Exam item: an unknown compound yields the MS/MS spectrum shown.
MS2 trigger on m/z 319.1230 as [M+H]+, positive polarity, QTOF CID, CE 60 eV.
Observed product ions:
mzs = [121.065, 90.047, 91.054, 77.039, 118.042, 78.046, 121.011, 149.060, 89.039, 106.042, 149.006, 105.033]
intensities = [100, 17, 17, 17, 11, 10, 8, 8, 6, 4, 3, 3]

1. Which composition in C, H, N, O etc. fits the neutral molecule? C15H18N4O2S
2. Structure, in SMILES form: C1CCC(n2nnnc2SCc2ccc(C(=O)OC)cc2)C1
